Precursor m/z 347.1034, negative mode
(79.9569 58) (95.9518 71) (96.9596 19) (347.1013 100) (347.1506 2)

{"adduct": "[M-H]-", "formula": "C12H20N4O6S", "fragments": "96.9596 HO4S-; 95.9518 O4S-; 79.9569 O3S-", "diagnostic_ions": "96.9596 = hydrogen sulfate; 79.9569 = SO3 radical anion", "smiles": "O=C(NC1CCNCC1)C1CCC2CN1C(=O)N2OS(=O)(=O)O", "name": "Relebactam", "instrument": "Orbitrap ID-X", "collision_energy": "merged NCE 20/45/60"}
